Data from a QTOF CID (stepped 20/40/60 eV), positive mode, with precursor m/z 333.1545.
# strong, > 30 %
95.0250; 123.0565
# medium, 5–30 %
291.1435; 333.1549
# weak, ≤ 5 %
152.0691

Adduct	[M+H]+
Fragments	291.1435 C12H18F3N4O+, 152.0691 C6H9F3N+
Formula	C14H19F3N4O2
Smiles	CCn1cc(C(=O)NC2CCC(C(F)(F)F)N(C(C)=O)C2)cn1
